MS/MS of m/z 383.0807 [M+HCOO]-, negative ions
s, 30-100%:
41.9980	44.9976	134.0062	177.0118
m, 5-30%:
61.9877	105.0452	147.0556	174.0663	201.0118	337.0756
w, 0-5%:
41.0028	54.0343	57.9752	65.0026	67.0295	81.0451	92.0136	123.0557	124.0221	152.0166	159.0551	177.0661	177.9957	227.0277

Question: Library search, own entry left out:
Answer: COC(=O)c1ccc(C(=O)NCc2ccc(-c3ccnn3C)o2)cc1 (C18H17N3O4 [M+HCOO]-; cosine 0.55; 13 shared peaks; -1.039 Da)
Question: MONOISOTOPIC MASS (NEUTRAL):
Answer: 338.0837
Question: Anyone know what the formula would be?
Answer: C17H14N4O2S
Question: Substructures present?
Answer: amide; benzene ring; furan; pyrazole; thiazole
Question: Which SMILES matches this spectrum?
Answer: Cn1nccc1-c1ccc(CNC(=O)c2ccc3ncsc3c2)o1
Question: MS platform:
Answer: Orbitrap ID-X
Question: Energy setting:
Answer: 60% (normalized)
